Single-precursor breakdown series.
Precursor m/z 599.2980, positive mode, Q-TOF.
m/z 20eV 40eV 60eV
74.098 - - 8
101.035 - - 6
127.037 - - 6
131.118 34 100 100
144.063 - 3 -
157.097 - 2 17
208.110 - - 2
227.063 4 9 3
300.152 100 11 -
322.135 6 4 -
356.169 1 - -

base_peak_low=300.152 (C14H20F2N3O2+); base_peak_high=131.118 (C6H15N2O+)
Question: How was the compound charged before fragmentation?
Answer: [2M+H]+
Question: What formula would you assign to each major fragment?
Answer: 300.152 C14H20F2N3O2+; 157.097 C7H13N2O2+; 131.118 C6H15N2O+
Question: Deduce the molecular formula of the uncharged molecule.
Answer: C14H19F2N3O2
Question: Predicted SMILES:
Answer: CC(C)CNC(=O)CNC(=O)NCc1cc(F)ccc1F
